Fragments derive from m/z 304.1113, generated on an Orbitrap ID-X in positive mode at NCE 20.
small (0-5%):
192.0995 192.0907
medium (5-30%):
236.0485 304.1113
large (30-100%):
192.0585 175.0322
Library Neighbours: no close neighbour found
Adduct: [M+H]+
Formula: C15H17N3O2S
Fragments: 236.0485 C10H10N3O2S+, 192.0585 C9H10N3S+, 175.0322 C9H7N2S+
Smiles: O=C(NCc1nccnc1-c1ccsc1)OC1CCCC1
